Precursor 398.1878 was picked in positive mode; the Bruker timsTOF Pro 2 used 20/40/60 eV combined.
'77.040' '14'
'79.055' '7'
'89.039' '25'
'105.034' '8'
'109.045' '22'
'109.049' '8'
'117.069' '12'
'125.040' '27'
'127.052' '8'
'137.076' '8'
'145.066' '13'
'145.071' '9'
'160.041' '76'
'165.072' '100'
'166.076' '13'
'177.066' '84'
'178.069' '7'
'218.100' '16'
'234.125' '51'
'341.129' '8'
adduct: [M+H]+
neutral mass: 397.1802
candidate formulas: C22H24FN3O3 (+0.9 ppm), C19H29Cl2N5 (+1.3 ppm), C18H30ClF2NO4 (-6.6 ppm), C12H28ClN9O2S (+7.6 ppm), C17H22F3N7O (-8.2 ppm); 88 CHNOPSFCl formulas within 10 ppm
formula: C22H24FN3O3
precursor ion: C22H25FN3O3+
smiles: O=C(NCc1cccc(C(=O)NC2CC2)c1)NC1CCCOc2c(F)cccc21
